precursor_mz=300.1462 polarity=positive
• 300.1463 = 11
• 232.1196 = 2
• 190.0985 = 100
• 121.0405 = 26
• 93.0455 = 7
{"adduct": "[M+H]+", "candidate_formulas": "C12H18FN5O3 (-1.5 ppm), C15H17N5O2 (+2.3 ppm), C10H18ClN9 (+5.2 ppm), C9H19F2N5O4 (-5.3 ppm); 26 CHNOPSFCl formulas within 10 ppm", "formula": "C15H17N5O2", "fragments": "190.0985 C10H12N3O+, 121.0405 C6H5N2O+, 93.0455 C5H5N2+", "smiles": "C(=O)(c1cnc(C)cn1)N1CCCC1c1noc(C2CC2)n1", "instrument": "Bruker timsTOF Pro 2", "collision_energy": "20 eV", "ccs": "168.7"}
